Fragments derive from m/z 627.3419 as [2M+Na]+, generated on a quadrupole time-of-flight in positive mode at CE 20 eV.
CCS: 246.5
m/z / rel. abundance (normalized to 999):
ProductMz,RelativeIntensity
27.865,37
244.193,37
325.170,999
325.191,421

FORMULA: C13H26N4O2S
PRECURSOR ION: C26H52N8NaO4S2+
